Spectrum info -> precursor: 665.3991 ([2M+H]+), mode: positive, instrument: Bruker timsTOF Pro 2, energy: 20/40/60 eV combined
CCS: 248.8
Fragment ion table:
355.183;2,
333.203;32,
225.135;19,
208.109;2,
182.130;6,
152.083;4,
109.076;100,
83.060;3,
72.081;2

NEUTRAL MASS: 332.1961
PRECURSOR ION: C32H49N12O4+
FRAGMENTS: 333.203 C16H25N6O2+; 225.135 C10H17N4O2+; 109.076 C6H9N2+
FORMULA: C16H24N6O2
RDBE: 8
GROUPS: urea; pyrazole
SMILES: CC(NC(=O)NC(c1nc(C2CC2)no1)C(C)C)c1cnn(C)c1
